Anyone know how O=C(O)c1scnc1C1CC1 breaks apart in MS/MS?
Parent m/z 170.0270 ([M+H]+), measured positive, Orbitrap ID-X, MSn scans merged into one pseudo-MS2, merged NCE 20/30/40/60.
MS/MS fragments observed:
dominant [above 30% of base peak]: [124.0216 [C6H6NS+] / 170.0271 [C7H8NO2S+] / 152.0165 [C7H6NOS+] / 97.0106 / 53.0385]
intermediate [5-30%]: [141.9957 [C5H4NO2S+] / 44.9793 / 80.0493 / 58.9948 / 100.0215 [C4H6NS+] / 70.9947 / 86.0057 [C3H4NS+] / 68.9792 [C3HS+]]
minor [below 5%]: [114.0007 [C4H4NOS+] / 79.0214]
